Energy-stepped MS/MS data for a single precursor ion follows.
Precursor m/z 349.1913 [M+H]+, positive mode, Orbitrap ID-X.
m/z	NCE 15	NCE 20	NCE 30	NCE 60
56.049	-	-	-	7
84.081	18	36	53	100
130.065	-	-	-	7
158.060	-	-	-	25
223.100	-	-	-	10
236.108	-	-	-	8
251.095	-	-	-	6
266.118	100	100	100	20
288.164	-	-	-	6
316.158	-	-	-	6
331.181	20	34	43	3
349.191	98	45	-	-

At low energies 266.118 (C17H16NO2+) dominates the spectrum; 84.081 (C5H10N+) does so at high energies.
What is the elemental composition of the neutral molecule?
C22H24N2O2
Molecular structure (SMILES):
COc1ccc(-c2cc(C(O)C3CCCCN3)c3ccccc3n2)cc1
